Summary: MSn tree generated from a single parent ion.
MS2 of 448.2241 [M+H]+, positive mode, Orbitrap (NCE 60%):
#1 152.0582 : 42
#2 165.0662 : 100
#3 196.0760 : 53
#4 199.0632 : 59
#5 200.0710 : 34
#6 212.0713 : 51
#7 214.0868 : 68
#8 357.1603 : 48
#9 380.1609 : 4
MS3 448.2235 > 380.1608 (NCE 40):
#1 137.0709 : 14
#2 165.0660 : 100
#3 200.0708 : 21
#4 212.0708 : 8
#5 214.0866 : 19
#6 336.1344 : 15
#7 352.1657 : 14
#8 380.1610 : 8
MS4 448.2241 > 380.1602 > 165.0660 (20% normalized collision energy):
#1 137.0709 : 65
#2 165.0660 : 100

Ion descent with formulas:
C26H30N3O4+ -(C5H8)-> C21H22N3O4+ -(C13H13NO2)-> C8H9N2O2+
FORMULA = C26H29N3O4
SMILES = CC1(C)C=Cc2c(ccc3c2N=C2C3(O)CC34NC(=O)C5(CCCN5C3=O)CC4C2(C)C)O1
NAME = Taichunamide H
REPORTED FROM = Aspergillus versicolor
